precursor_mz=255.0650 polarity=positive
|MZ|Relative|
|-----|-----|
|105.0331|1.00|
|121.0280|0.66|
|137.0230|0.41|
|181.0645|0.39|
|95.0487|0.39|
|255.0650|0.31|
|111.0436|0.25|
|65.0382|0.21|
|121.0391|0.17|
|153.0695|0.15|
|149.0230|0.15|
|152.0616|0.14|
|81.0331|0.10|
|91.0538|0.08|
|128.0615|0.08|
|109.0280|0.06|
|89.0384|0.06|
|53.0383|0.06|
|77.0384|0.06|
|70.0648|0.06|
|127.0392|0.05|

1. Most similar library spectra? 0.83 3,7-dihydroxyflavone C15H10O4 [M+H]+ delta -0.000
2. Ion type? [M+H]+
3. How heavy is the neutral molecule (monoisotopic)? 254.0579
4. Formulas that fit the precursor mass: C13H12F2OS (+0.1 ppm), C15H10O4 (-0.7 ppm), C9H11N4O3P (+3.3 ppm); 15 CHNOPSFCl formulas within 5 ppm
5. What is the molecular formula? C15H10O4
6. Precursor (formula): C15H11O4+
7. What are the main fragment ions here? 149.0230 C8H5O3+, 77.0384 C6H5+
8. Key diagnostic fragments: 77.0384 = phenyl
9. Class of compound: Phenylpropanoids and polyketides / Flavonoids
10. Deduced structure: c12cc(O)ccc1oc(-c1ccccc1)c(O)c2=O
11. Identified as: 3,6-Dihydroxyflavone
12. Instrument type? Orbitrap ID-X
13. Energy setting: NCE 60
